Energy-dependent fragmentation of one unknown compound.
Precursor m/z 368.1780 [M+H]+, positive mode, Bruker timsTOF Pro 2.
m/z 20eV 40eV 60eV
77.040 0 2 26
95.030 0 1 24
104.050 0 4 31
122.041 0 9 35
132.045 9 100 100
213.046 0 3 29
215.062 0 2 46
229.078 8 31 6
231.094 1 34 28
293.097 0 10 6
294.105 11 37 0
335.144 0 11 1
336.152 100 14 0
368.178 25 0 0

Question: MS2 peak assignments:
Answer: 336.152 C20H19FN3O+, 335.144 C20H18FN3O+, 294.105 C17H13FN3O+, 231.094 C13H12FN2O+, 229.078 C13H10FN2O+, 215.062 C12H8FN2O+, 213.046 C12H6FN2O+, 95.030 C6H4F+
Question: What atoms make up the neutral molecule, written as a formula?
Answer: C21H22FN3O2
Question: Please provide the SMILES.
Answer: COCc1cccc(NC(=O)c2cnn(-c3ccc(F)cc3)c2C(C)C)c1
